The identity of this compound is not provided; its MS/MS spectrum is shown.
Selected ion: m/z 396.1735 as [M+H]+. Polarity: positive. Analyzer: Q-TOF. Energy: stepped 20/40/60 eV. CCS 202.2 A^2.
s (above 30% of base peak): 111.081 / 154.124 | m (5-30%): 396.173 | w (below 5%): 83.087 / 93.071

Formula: C19H23F2N3O4
Smiles: COc1cc(-c2noc(CN3CCC4(CCCOC4)C3)n2)ccc1OC(F)F
